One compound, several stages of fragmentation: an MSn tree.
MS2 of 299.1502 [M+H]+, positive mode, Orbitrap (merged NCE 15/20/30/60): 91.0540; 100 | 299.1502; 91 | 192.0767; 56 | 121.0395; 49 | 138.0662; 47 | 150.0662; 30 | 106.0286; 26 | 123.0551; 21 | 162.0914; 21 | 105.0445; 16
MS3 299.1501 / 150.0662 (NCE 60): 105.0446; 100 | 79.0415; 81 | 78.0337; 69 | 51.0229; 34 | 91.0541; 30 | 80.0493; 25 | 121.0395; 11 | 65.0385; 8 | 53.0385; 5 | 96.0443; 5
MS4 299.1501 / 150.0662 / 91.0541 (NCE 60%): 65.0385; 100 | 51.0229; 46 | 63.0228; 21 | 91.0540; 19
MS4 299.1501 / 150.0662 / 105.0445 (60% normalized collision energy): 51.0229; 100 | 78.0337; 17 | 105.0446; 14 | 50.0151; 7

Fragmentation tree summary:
C16H19N4O2+, minus C9H11NO gives C7H8N3O+, minus HN3O gives C7H7+
C16H19N4O2+, minus C9H11NO gives C7H8N3O+, minus CH3NO gives C6H5N2+
Q: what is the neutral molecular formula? C16H18N4O2
SMILES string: O=C(CCNNC(=O)c1ccncc1)NCc1ccccc1
Name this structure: Nialamide
